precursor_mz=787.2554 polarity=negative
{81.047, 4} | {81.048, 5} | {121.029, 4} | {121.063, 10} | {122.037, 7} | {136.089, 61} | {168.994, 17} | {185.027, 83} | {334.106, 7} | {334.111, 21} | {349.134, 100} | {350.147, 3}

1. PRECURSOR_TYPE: [2M-H]-
2. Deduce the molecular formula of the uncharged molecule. C17H22N4O5S
3. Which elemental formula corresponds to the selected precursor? C34H43N8O10S2-
4. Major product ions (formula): 349.134 C16H21N4O3S-; 136.089 C7H10N3-; 121.029 C7H5O2-
5. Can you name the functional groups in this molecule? carboxylic acid; methoxy; sulfonamide; benzene ring; piperidine
6. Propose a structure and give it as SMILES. COc1ccc(S(=O)(=O)N2CCCC(c3nncn3C)C2)cc1CC(=O)O
7. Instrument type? Bruker timsTOF Pro 2
8. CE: 60 eV
9. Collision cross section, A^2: 254.4
